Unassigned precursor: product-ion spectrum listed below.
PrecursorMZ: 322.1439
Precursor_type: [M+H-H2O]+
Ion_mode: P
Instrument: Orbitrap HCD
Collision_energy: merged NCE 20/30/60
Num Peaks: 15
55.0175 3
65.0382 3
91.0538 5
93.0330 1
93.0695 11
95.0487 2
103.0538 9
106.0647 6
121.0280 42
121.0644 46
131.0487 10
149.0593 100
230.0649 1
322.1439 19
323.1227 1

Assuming [M+H-H2O]+, subtracting the adduct gives 322.1439 + 17.0033 = 339.1472 Da for the neutral.
5 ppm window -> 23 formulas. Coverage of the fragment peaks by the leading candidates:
C11H23FN5O4P +0.1 ppm, 99%
C20H21NO4 +0.4 ppm, 99%
C17H22FNO5 -3.0 ppm, 99%
C14H22N5O3P +3.4 ppm, 99%
C13H18FN7O3 +4.9 ppm, 99%
Tie-break: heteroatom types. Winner C20H21NO4 (+0.4 ppm, RDBE 11); runner-up C17H22FNO5 needs more element kinds.
Can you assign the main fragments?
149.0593 C9H9O2+, loss of C11H11NO
131.0487 C9H7O+, loss of C11H13NO2
121.0644 C8H9O+, loss of C12H11NO2
121.0280 C7H5O2+, loss of C13H15NO
93.0695 C7H9+, loss of C13H11NO3
Fragments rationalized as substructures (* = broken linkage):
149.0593 *C(=O)c1ccccc1OCC
121.0644 *c1ccccc1OCC
121.0280 *Oc1ccccc1C(*)=O
With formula C20H21NO4, the structure that explains the spectrum is CCOc1ccccc1C(=O)NCC(C)(O)c1cc2ccccc2o1.
